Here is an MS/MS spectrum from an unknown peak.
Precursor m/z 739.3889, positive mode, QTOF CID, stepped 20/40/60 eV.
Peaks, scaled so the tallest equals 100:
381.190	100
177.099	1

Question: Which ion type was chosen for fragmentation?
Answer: [2M+Na]+
Question: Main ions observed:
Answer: 381.190 C19H26N4NaO3+
Question: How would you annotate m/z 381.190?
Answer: C19H26N4NaO3+
Question: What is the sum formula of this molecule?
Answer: C19H26N4O3
Question: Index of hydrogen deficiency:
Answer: 9
Question: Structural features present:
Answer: amide, lactam, tertiary amine, benzene ring, pyrrolidine
Question: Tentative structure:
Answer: C1CC(C(=O)N2CCC(=O)N(C)CC2)N(Cc2ccccc2)C1C(N)=O
Question: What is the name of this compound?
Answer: rac-(2R,5S)-1-benzyl-5-(4-methyl-5-oxo-1,4-diazepane-1-carbonyl)pyrrolidine-2-carboxamide
